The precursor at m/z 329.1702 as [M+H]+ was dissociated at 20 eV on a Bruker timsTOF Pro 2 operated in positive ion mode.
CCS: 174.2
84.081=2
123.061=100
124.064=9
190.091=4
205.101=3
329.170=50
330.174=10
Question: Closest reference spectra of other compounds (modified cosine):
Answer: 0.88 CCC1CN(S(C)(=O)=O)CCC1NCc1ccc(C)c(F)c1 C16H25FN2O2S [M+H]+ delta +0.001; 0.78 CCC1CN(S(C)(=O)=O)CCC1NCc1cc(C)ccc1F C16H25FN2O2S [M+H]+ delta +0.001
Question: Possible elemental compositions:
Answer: C16H25FN2O2S (+2.6 ppm), C13H24ClF3N4 (-3.8 ppm), C16H28N2OS2 (-4.2 ppm), C16H20N6O2 (-5.6 ppm); 42 CHNOPSFCl formulas within 10 ppm
Question: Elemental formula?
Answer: C16H25FN2O2S
Question: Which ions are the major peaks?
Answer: 190.091 C8H16NO2S+, 123.061 C8H8F+
Question: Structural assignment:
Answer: CCC1CN(S(C)(=O)=O)CCC1NCc1ccc(F)c(C)c1
